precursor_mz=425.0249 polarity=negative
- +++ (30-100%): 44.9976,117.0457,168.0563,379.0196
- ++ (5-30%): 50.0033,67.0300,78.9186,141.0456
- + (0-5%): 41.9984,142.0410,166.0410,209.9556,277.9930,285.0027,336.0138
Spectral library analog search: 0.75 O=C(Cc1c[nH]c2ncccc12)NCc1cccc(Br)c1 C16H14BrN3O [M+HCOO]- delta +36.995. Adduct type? [M+HCOO]-. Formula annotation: C18H13BrN4O. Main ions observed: 379.0196 C18H12BrN4O-, 168.0563 C10H6N3-, 50.0033 C3N-. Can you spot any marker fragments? 78.9186 = bromide. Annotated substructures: amide; nitrile; benzene ring; imidazole; aryl bromide. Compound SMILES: Cc1cc(NC(=O)c2cn(-c3ccc(C#N)cc3)cn2)ccc1Br. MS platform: Orbitrap ID-X, MSn scans merged into one pseudo-MS2. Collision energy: merged NCE 15/20/40/60.
